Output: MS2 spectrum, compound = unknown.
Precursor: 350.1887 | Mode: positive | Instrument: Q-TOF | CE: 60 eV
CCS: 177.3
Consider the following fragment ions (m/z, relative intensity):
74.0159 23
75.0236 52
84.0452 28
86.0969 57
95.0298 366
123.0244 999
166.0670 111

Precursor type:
[M+H]+
Exact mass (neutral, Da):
349.1802
Assign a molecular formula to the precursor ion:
C18H25FN3O3+
Give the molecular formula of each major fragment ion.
166.0670 C9H9FNO+, 123.0244 C7H4FO+, 95.0298 C6H4F+, 86.0969 C5H12N+
What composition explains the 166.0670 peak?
C9H9FNO+
For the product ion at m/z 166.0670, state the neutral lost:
C9H16N2O2
Which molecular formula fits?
C18H24FN3O3
RDB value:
8
Functional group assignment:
amide; lactam; benzene ring; aryl fluoride
Canonical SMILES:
CC(C)CN1CC(C(=O)NCCNC(=O)c2ccccc2F)CC1=O
Q: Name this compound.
2-fluoro-N-(2-{[1-(2-methylpropyl)-5-oxopyrrolidin-3-yl]formamido}ethyl)benzamide
